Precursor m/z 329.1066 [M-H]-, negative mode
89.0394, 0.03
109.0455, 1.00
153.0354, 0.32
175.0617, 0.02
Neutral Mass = 330.1128
Candidate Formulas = C10H23ClN4O4S (+3.1 ppm), C16H15FN4O3 (+3.2 ppm), C19H22OS2 (+8.1 ppm); 66 CHNOPSFCl formulas within 10 ppm
Formula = C16H15FN4O3
Fragments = 153.0354 C8H6FO2-, 109.0455 C7H6F-
Groups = ester, benzene ring, pyrimidine, aryl fluoride
Smiles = Cc1cc(F)ccc1C(=O)OCCc1c(C)[nH]c2ncnn2c1=O
Instrument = Bruker timsTOF Pro 2
Collision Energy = 40 eV
Ccs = 176.3
